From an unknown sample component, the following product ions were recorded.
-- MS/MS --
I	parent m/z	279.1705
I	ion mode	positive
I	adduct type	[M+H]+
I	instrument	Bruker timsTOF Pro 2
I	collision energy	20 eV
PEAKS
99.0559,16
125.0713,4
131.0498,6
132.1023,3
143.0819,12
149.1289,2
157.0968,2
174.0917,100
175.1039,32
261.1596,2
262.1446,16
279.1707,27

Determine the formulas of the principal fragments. 262.1446 C15H20NO3+; 174.0917 C11H12NO+; 99.0559 C4H7N2O+. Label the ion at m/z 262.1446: C15H20NO3+. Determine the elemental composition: C15H22N2O3. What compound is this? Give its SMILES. COCC(O)CN1CCNC(=O)CC1c1ccccc1.
